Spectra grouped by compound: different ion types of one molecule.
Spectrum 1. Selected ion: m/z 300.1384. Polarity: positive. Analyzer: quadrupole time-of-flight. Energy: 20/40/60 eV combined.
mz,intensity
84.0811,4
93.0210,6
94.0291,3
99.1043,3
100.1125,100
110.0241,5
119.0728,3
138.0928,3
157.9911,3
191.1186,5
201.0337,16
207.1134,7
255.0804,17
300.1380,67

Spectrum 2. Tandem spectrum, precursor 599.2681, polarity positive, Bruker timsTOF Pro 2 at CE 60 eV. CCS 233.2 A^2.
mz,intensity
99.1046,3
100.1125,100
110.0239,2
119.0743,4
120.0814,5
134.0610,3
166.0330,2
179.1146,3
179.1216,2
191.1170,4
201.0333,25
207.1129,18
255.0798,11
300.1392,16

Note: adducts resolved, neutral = 299.1311 from 300.1384 as [M+H]+; 299.1304 from 599.2681 as [2M+H]+.
Give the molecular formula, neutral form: C13H21N3O3S. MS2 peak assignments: from the [2M+H]+ precursor, 255.0798 C11H15N2O3S+, 191.1170 C11H15N2O+, 134.0610 C8H8NO+, 100.1125 C6H14N+. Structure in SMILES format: C=C(C)CN(CC)C(=O)c1cc(S(=O)(=O)N(C)C)c[nH]1.
